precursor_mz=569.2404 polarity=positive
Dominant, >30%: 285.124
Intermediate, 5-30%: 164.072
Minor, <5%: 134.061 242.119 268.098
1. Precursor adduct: [2M+H]+
2. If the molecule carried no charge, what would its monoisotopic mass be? 284.1161
3. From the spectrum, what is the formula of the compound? C16H16N2O3
4. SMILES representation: NC(=O)c1ccc(CN2C(=O)C3CC=CCC3C2=O)cc1
5. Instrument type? Bruker timsTOF Pro 2
6. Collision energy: 40 eV
7. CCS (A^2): 231.1
